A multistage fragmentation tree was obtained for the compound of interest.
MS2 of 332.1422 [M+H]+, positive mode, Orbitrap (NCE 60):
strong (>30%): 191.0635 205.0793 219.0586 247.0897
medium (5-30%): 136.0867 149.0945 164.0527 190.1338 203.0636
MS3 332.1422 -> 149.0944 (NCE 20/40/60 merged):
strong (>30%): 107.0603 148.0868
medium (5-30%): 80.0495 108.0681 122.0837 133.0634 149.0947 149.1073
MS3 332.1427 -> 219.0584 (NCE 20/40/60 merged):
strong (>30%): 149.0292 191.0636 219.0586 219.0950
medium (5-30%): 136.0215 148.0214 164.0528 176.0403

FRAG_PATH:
C17H22N3O2S+ -(C6H11NO)-> C11H11N2OS+
Formula	C17H21N3O2S
Smiles	c12cccc(CC)c1nc(N1CCOC(C(=O)NC3CC3)C1)s2
